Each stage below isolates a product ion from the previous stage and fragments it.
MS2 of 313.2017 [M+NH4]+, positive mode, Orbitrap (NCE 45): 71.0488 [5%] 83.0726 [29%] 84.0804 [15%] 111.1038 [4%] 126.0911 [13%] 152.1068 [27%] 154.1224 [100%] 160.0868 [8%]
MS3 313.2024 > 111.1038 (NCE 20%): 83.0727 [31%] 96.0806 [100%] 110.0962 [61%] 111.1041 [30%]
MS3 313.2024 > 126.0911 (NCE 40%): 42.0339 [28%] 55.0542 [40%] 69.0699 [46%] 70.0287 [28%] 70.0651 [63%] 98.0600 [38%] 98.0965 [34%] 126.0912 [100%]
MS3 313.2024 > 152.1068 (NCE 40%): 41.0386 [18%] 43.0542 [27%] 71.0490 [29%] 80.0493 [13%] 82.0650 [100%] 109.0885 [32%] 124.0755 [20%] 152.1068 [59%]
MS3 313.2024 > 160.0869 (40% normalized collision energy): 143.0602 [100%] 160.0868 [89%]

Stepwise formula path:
C18H25N4O+ -(C9H15NO)-> C9H10N3+
{"formula": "C18H21N3O", "smiles": "CCc1[nH]ccc1C(=O)N1CCN(C2CC2)c2ccccc21"}
